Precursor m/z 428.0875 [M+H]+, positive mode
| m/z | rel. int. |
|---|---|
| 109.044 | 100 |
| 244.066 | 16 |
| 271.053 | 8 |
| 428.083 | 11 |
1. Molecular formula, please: C21H15F2N3O3S
2. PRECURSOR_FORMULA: C21H16F2N3O3S+
3. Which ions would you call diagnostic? 109.044 = fluorobenzyl
4. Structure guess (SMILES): O=S(=O)(NCc1ccc(F)cc1)c1ccccc1-c1nc(-c2ccc(F)cc2)no1
5. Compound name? 2-[3-(4-FLUOROPHENYL)-1,2,4-OXADIAZOL-5-YL]-N-[(4-FLUOROPHENYL)METHYL]BENZENE-1-SULFONAMIDE
6. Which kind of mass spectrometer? Orbitrap ID-X
7. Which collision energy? 45% (normalized)
